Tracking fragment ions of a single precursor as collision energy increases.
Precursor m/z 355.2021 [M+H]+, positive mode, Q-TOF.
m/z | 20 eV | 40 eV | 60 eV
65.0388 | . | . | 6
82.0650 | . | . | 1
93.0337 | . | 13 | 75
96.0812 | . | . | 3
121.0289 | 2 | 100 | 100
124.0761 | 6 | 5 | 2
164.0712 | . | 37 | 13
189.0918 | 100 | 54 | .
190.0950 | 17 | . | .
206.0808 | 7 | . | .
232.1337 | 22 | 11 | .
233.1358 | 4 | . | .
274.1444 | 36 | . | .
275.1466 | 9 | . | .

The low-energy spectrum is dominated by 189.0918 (C12H13O2+), the high-energy spectrum by 121.0289 (C7H5O2+).
Fragments	274.1444 C16H20NO3+; 232.1337 C14H18NO2+; 189.0918 C12H13O2+; 164.0712 C9H10NO2+; 121.0289 C7H5O2+; 93.0337 C6H5O+
Formula	C21H26N2O3
Smiles	c1(C(=O)N2CCOCC2c2cccn2C)cccc(OC2CCCC2)c1
